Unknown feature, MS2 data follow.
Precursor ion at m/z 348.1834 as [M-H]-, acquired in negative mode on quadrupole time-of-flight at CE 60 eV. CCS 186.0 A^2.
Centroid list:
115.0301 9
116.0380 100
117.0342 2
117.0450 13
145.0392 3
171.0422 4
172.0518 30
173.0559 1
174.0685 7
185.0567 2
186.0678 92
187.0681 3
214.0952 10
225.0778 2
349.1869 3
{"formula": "C20H23N5O", "groups": "amide; tertiary amine; benzene ring; pyridine; pyrrolidine; imidazole", "smiles": "CN(CC1CCN(C)C1c1cccnc1)C(=O)c1ccc2[nH]cnc2c1"}
